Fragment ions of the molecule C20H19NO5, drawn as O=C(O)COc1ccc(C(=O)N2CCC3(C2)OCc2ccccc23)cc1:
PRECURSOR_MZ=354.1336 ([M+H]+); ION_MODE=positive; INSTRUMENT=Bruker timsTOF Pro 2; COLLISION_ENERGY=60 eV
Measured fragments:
low abundance: m/z 77.039	92.026	109.029
less abundant: m/z 93.034	179.035
abundant: m/z 121.029
Collision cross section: 189.4
